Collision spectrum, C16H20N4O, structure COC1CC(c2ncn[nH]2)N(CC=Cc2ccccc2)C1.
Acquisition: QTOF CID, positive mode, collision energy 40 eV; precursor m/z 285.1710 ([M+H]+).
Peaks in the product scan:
Big peaks: m/z 115.0549	117.0706
Mid-size peaks: m/z 91.0550	135.0669
Ion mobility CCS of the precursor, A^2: 171.1
